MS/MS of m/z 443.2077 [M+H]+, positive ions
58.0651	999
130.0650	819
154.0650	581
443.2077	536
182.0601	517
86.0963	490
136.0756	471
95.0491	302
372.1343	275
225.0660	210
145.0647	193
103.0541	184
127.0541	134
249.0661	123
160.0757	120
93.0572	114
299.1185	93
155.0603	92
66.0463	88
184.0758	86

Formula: C26H26N4O3
Fragments: 372.1343 C22H18N3O3+; 154.0650 C11H8N+; 130.0650 C9H8N+; 86.0963 C5H12N+; 58.0651 C3H8N+
Rdbe: 16
Class: Indoles and derivatives / N-alkylindoles
Smiles: COc1ccc2c(c1)c(C1=C(c3c[nH]c4ccccc34)C(=O)NC1=O)cn2CCCN(C)C
Name: 3-[1-[3-(Dimethylamino)propyl]-5-methoxy-1H-indol-3-yl]-4-(1H-indol-3-yl)-1H-pyrrole-2,5-dione
Instrument: Orbitrap ID-X, MSn scans merged into one pseudo-MS2
Collision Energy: merged NCE 20/40/45/60
